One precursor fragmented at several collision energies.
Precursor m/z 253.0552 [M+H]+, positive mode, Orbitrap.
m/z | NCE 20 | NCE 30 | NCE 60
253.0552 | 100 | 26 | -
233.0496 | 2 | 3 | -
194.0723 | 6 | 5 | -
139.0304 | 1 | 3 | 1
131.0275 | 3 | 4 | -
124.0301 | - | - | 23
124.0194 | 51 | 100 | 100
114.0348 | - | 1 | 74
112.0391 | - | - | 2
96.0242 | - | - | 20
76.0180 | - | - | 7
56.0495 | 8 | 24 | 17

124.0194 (C6H3FNO+) becomes the base peak at high energy, while 253.0552 (C10H10FN4OS+) holds that role at low energy.
What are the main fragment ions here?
124.0194 C6H3FNO+, 96.0242 C5H3FN+
Elemental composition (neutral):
C10H9FN4OS
Deduced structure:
CCc1nnc(NC(=O)c2ccc(F)nc2)s1
